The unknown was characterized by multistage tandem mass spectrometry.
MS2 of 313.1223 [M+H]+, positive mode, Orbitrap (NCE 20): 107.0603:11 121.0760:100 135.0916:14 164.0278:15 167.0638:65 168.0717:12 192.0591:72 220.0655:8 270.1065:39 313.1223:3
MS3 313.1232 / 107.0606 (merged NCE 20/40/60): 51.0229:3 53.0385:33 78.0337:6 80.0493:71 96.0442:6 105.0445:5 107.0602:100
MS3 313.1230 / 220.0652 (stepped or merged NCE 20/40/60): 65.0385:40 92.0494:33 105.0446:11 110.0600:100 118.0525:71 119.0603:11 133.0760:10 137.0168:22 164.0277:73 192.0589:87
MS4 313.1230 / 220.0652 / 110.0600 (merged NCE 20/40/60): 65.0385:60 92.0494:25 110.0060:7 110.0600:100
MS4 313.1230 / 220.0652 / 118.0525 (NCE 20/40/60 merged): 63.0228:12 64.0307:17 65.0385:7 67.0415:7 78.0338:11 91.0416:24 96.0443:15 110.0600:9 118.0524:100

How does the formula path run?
C15H17N6S+, minus C9H10N4S gives C6H7N2+
C15H17N6S+, minus C6H7N gives C9H10N5S+
- From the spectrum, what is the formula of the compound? C15H16N6S
- Which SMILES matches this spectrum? c1ccc(-n2nnnc2SCCNCc2ccccn2)cc1
